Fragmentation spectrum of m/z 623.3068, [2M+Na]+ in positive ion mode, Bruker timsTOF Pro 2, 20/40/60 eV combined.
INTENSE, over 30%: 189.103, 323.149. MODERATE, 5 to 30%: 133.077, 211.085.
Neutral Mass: 300.1586
Formula: C16H20N4O2
Precursor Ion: C32H40N8NaO4+
Fragments: 323.149 C16H20N4NaO2+; 189.103 C11H13N2O+; 133.077 C8H9N2+
Smiles: CCCc1nc(CN2CC(C)C(=O)Nc3ccccc32)no1
